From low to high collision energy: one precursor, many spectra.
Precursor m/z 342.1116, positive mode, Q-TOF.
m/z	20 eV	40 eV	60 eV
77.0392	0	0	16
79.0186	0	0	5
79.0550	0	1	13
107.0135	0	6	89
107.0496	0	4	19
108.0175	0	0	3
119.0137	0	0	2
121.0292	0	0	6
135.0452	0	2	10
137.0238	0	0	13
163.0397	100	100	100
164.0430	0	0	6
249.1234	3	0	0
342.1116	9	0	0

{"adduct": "[M+H]+", "fragments": "163.0397 C9H7O3+, 137.0238 C7H5O3+, 135.0452 C8H7O2+, 107.0496 C7H7O+, 107.0135 C6H3O2+, 79.0550 C6H7+, 77.0392 C6H5+", "formula": "C14H19N3O5S", "smiles": "CNS(=O)(=O)N1CCN(C(=O)c2cccc3c2OCCO3)CC1"}
